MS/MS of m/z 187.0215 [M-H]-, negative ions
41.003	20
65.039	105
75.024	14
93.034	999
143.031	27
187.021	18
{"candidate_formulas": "C8H6F2O3 (+1.5 ppm), C5H11Cl2FN2 (+2.4 ppm), C6H8F4S (+2.6 ppm), C11H8OS (-4.3 ppm), C5H7F3O4 (-4.6 ppm)", "formula": "C8H6F2O3", "fragments": "93.034 C6H5O-; 65.039 C5H5-", "groups": "carboxylic acid; benzene ring", "name": "2-(difluoromethoxy)benzoic acid", "smiles": "O=C(O)c1ccccc1OC(F)F", "instrument": "Orbitrap ID-X, MSn scans merged into one pseudo-MS2", "collision_energy": "merged NCE 15/20/40/60"}
